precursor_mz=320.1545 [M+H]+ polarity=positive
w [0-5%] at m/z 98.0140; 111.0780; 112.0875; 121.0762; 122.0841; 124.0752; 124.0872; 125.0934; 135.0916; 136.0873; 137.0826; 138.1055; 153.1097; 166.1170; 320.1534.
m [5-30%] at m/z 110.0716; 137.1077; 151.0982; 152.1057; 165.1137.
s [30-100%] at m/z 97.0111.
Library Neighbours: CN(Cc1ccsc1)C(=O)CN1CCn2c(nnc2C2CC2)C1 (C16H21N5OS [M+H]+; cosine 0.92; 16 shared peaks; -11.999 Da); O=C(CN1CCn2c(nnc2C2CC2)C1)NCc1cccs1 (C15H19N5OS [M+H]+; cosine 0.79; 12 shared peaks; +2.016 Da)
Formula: C15H21N5OS
Fragments: 165.1137 C8H13N4+, 151.0982 C7H11N4+, 137.0826 C6H9N4+, 110.0716 C5H8N3+, 97.0111 C5H5S+
Smiles: c12nnc(CC)n1CCN(CC(=O)N(C)Cc1cccs1)C2
Instrument: Bruker timsTOF Pro 2
Collision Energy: 40 eV
Ccs: 173.0
